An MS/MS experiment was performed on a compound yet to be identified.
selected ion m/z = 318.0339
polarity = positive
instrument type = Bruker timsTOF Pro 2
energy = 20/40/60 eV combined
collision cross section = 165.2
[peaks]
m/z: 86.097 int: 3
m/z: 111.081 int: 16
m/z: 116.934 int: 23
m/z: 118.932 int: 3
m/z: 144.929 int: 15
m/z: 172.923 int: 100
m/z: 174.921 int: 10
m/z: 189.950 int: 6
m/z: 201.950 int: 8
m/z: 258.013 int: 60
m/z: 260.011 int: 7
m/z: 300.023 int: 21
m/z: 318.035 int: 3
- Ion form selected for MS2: [M+H]+
- Based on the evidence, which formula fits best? C12H16BrNO4
- Substructures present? carboxylic acid, amide, furan, aryl bromide
- Assigned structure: CC(C)CC(CC(=O)O)NC(=O)c1coc(Br)c1
